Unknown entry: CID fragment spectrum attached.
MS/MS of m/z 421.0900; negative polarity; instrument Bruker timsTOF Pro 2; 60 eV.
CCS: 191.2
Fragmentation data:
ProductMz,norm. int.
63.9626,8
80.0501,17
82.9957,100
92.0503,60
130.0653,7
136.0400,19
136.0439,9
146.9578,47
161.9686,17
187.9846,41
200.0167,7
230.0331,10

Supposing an [M-H]- ion, M works out to 421.0900 + 1.0073 = 422.0973 Da.
Within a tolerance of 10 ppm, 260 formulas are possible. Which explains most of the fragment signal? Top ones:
C17H22ClF2N2O4P -0.2 ppm, 98%
C19H22N2O5S2 +0.6 ppm, 100%
C18H22Cl2F2N2O3 -0.7 ppm, 98%
C18H20FN4O3PS -1.2 ppm, 100%
Candidate C19H22N2O5S2 preferred (+0.6 ppm, RDBE 10); candidates such as C18H20FN4O3PS achieve the same coverage only with more heteroatom kinds.
Annotated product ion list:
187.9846 C6H6NO2S2-, loss of C13H15NO3
161.9686 C4H4NO2S2-, loss of C15H17NO3
146.9578 C4H3O2S2-, loss of C15H18N2O3
136.0400 C7H6NO2-, loss of C12H15NO3S2
92.0503 C6H6N-, loss of C13H15NO5S2
82.9957 C4H3S-, loss of C15H18N2O5S
80.0501 C5H6N-, loss of C14H15NO5S2
Fragment-to-structure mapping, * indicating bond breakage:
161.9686 *N(*)S(=O)(=O)c1cccs1
146.9578 *S(=O)(=O)c1cccs1
136.0400 *Nc1ccccc1C(=O)O*
92.0503 *Nc1ccccc1*
Confirmed: CCOC(=O)c1ccccc1NC(=O)C1CCCN(S(=O)(=O)c2cccs2)C1 (C19H22N2O5S2).
